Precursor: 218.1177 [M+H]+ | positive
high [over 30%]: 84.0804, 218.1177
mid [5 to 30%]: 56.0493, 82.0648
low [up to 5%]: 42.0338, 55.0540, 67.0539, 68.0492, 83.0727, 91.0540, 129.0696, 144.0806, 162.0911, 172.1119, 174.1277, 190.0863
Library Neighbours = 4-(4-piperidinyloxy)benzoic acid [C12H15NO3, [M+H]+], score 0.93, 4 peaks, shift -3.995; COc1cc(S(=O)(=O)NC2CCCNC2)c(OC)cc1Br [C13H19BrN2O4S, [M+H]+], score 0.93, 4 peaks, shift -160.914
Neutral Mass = 217.1103
Candidate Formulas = C13H15NO2 (+0.7 ppm), C6H15N7S (-2.5 ppm), C10H16FNO3 (-4.6 ppm), C8H16ClN5 (+4.6 ppm)
Formula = C13H15NO2
Class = Organoheterocyclic compounds / Indolizidines
Np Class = Alkaloids; Lysine alkaloids
Smiles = O=C1C=C2C=CC3CC2(O1)C1CCCCN31
Reported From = Flueggea suffruticosa, Flueggea virosa, Margaritaria indica, Margaritaria discoidea
Instrument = Orbitrap ID-X
Collision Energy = NCE 20/45/60 merged
